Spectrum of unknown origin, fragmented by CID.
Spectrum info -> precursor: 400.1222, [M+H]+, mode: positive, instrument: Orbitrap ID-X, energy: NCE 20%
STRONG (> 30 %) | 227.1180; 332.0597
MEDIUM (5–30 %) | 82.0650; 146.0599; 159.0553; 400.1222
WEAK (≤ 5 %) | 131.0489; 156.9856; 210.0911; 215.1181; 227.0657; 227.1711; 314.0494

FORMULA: C21H19ClFN3O2
SMILES: O=C(NCc1nn(C2CCCC2)c(=O)c2ccccc12)c1c(F)cccc1Cl
